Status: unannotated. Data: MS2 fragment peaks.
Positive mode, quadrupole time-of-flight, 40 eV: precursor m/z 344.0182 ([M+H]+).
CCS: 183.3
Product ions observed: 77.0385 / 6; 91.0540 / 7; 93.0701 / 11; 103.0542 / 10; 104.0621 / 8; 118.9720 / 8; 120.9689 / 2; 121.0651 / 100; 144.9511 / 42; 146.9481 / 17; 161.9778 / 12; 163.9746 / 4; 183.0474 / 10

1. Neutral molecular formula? C14H14ClNO3S2
2. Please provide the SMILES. CC(NC(=O)c1ccc(Cl)s1)c1ccc(S(C)(=O)=O)cc1
3. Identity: 5-chloro-N-[1-(4-methanesulfonylphenyl)ethyl]thiophene-2-carboxamide
